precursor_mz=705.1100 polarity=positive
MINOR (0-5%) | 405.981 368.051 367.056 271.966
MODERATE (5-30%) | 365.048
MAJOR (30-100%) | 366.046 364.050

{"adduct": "[2M+Na]+", "neutral_mass": "341.0601", "formula": "C14H16ClN3O3S", "precursor_ion": "C28H32Cl2N6NaO6S2+", "instrument": "Bruker timsTOF Pro 2", "collision_energy": "60 eV", "ccs": "240.7"}
